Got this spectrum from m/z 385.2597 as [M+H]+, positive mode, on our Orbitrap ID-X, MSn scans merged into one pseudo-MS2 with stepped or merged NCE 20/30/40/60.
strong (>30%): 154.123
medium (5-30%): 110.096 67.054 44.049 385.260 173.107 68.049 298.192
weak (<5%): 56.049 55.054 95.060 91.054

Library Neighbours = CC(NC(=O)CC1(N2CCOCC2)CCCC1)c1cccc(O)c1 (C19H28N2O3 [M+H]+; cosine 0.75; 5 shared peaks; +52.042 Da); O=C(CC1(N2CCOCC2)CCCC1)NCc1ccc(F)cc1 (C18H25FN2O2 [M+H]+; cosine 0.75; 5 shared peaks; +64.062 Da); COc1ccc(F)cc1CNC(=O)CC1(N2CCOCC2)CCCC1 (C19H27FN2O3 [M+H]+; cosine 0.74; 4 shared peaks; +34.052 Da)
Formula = C22H32N4O2
Rdbe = 9
Groups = amide, tertiary amine, morpholine, pyrrolidine, pyrazole
Smiles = Cn1nccc1C1=CC2CCC(C1)N2C(=O)CC1(N2CCOCC2)CCCC1
